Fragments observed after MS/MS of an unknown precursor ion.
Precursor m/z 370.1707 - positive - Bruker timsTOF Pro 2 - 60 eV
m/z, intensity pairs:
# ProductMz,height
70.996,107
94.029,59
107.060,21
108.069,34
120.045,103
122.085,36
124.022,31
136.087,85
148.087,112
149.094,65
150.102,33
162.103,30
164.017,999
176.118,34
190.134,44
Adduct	[M+H]+
Formula	C19H23N5OS
Smiles	c1nc(-c2ccco2)sc1CNC1CCCN(c2cc(CC)ncn2)C1
